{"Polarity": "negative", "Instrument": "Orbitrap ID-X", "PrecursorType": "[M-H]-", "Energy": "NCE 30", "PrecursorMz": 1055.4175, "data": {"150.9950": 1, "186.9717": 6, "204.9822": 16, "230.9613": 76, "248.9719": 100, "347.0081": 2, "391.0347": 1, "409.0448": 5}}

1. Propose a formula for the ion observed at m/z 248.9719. C9H7Cl2O4-
2. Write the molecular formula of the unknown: C52H74Cl2O18
3. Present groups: ester; lactone; phenol; alcohol; methoxy; benzene ring; aryl chloride
4. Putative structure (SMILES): OC1CC=CC=C(COC2OC(C)C(OC(=O)c3c(O)c(Cl)c(O)c(Cl)c3CC)C(O)C2OC)C(=O)OC(C(C)O)CC=C(C)C=C(C)C(OC2OC(C)(C)C(OC(=O)C(C)C)C(O)C2O)C(CC)C=C1C
5. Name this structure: Fidaxomicin
6. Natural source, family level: Micromonosporaceae
